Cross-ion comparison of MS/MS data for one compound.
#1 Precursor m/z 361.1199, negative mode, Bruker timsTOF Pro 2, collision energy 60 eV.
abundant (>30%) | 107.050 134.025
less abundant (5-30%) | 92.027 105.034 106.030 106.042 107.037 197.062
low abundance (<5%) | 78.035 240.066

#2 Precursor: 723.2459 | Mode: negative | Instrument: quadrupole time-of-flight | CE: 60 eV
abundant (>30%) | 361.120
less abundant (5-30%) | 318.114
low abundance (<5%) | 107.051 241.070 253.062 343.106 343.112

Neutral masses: 362.1272 from 361.1199 as [M-H]-; 362.1266 from 723.2459 as [2M-H]-.
Formula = C21H18N2O4
Fragments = from the [2M-H]- precursor, 361.120 C21H17N2O4-; 318.114 C20H16NO3-; 107.051 C7H7O-
Smiles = Cc1ccc(O)cc1C(=O)Nc1ccc(Oc2cccc(C(N)=O)c2)cc1
